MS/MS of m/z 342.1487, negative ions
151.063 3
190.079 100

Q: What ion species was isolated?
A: [M-H]-
Q: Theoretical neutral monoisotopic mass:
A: 343.1557
Q: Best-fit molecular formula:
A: C16H18FN7O
Q: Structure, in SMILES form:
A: Cc1cc(NC(=O)NCCCn2ccnn2)nn1-c1cccc(F)c1
Q: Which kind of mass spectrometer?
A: Bruker timsTOF Pro 2
Q: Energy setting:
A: 20 eV
Q: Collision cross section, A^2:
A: 186.1
